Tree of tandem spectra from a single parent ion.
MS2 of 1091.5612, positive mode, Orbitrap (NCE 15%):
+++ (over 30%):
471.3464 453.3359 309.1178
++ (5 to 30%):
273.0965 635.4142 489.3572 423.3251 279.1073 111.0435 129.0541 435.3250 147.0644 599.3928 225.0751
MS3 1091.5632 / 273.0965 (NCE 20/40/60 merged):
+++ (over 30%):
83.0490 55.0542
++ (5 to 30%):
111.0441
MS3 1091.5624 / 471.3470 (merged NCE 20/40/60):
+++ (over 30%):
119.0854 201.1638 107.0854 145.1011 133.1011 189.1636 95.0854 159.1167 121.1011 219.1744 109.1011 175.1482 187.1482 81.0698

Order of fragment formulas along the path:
C53H87O23+, minus C41H70O16 gives C12H17O7+
Q: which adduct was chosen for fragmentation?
[M+H]+
Proposed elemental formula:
C53H86O23
Compound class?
Lipids and lipid-like molecules / Prenol lipids
State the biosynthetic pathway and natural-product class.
Terpenoids / Triterpenoids / Oleanane triterpenoids
Top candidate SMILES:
CC1OC(OC2C(OC(=O)C34CCC(C)(C)CC3C3=CCC5C6(C)CC(O)C(OC7OC(CO)C(O)C(O)C7O)C(C)(CO)C6CCC5(C)C3(C)CC4)OC(CO)C(O)C2O)C(O)C(O)C1OC1OCC(O)C(O)C1O
Which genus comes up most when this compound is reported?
Polygala
